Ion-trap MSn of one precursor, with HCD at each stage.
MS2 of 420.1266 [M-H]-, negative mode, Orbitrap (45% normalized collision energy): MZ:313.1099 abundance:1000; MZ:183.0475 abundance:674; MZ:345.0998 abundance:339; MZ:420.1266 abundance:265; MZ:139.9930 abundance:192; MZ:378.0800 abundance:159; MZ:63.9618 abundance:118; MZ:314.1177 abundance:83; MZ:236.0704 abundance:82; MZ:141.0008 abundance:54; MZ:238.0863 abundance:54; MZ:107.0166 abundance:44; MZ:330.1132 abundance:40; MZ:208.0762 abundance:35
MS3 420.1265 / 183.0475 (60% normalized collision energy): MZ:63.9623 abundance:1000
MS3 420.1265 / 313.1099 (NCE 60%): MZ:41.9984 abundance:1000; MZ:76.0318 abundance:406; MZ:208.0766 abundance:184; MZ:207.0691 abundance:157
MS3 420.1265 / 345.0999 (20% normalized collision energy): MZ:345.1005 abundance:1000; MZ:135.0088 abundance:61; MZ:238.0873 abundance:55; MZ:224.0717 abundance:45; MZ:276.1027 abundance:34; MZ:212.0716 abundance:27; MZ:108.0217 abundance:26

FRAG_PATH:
C24H22NO4S-, minus C15H11NO2 gives C9H11O2S-
C24H22NO4S-, minus C3H7O2S gives C21H15NO2-
1. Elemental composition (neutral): C24H23NO4S
2. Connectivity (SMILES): Cc1ccc(NC(=O)c2ccc(S(=O)(=O)C(C)C)cc2)c(C(=O)c2ccccc2)c1
